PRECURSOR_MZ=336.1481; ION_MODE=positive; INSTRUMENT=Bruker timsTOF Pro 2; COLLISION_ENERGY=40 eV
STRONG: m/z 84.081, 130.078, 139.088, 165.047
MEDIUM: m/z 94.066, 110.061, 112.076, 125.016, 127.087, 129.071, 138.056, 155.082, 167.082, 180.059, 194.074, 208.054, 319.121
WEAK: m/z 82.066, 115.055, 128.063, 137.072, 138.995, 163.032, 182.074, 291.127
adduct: [M+H]+
formula: C17H22ClN3O2
groups: amide, urea, benzene ring, piperidine, pyrrolidine, aryl chloride
smiles: NC(=O)N1CCCC(C(=O)N2CCCC2c2ccccc2Cl)C1
